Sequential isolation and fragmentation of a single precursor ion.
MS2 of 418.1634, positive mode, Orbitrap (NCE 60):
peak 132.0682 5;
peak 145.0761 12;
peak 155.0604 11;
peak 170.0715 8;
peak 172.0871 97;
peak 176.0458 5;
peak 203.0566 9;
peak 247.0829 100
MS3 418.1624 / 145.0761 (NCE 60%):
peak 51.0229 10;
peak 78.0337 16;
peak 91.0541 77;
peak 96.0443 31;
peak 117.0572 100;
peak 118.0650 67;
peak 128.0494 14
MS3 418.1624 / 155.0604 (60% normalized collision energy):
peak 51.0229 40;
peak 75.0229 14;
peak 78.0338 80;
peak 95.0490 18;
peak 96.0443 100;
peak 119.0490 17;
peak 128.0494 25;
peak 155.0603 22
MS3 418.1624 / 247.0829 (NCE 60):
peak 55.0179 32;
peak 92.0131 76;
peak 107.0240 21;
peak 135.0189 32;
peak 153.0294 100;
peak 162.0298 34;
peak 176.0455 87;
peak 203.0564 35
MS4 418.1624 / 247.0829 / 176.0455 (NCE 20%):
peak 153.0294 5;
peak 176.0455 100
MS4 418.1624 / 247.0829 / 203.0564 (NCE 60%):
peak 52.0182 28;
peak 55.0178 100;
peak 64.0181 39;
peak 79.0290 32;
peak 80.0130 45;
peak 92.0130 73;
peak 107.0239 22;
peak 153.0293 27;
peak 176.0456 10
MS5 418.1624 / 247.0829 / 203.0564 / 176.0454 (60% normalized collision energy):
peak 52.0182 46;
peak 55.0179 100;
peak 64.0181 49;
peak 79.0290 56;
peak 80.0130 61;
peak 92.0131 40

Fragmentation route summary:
C21H20N7O3+, minus C11H13N5O3 gives C10H7N2+
C21H20N7O3+, minus C10H9N3 gives C11H11N4O3+, minus C3H5NO gives C8H6N3O2+
C21H20N7O3+, minus C10H9N3 gives C11H11N4O3+, minus C2H4O gives C9H7N4O2+, minus CHN gives C8H6N3O2+
Q: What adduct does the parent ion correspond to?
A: [M+H]+
Q: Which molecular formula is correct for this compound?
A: C21H19N7O3
Q: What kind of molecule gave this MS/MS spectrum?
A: Pyridines and derivatives / Bipyridines and oligopyridines
Q: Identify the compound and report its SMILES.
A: Nc1ccc(-c2cccc(C(=O)Nc3cnc4nc(N5CCOCC5)oc4c3)n2)cn1
